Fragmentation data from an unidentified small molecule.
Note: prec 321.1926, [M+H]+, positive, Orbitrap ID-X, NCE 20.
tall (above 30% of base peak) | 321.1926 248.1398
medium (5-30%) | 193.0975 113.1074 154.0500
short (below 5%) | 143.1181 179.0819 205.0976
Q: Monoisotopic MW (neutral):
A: 320.1848
Q: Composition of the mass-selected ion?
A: C16H25N4O3+
Q: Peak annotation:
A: 248.1398 C13H18N3O2+, 193.0975 C10H13N2O2+, 179.0819 C9H11N2O2+, 143.1181 C7H15N2O+, 113.1074 C6H13N2+
Q: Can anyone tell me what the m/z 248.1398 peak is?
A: C13H18N3O2+
Q: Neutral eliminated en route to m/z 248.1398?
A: C3H7NO
Q: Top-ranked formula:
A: C16H24N4O3
Q: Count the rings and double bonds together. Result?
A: 7
Q: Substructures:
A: amide, tertiary amine, pyridine
Q: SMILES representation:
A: CCNC(=O)CN1CCCN(C(=O)c2cccn(C)c2=O)CC1
